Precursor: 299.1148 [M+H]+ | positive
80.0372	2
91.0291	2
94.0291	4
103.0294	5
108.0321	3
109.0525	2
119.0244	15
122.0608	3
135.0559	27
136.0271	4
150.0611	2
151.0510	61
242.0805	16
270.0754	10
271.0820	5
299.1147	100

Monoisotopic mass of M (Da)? 298.1066. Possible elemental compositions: C14H22Cl2F2 (+2.9 ppm), C15H14N4O3 (+3.1 ppm), C7H15F5N4O3 (+3.7 ppm), C14H18O7 (+7.6 ppm), C12H20F2O4S (+8.3 ppm); 38 CHNOPSFCl formulas within 10 ppm. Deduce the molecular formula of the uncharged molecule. C15H14N4O3. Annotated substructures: methoxy; pyridine. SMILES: CCOc1cccnc1-c1nc(-c2ccnc(OC)c2)no1. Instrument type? Bruker timsTOF Pro 2. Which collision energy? 20/40/60 eV combined. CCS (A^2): 171.7.
